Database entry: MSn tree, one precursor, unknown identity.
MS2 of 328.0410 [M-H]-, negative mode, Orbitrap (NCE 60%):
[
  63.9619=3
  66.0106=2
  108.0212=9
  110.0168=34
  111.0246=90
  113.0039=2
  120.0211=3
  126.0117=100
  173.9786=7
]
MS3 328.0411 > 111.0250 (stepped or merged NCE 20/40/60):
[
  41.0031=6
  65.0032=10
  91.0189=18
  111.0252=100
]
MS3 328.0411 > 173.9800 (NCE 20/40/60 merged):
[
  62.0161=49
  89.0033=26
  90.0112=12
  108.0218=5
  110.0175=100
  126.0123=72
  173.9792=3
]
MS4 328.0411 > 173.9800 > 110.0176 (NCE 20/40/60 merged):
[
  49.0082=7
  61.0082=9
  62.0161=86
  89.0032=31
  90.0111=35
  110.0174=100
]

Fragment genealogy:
C12H11FN3O5S- -(C6H7N3O4S)-> C6H4FO-
C12H11FN3O5S- -(C6H8N3O2)-> C6H3FO3S- -(O2S)-> C6H3FO-
Proposed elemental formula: C12H12FN3O5S. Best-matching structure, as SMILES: Cn1ccc(NS(=O)(=O)c2ccc(OCC(=O)O)c(F)c2)n1.
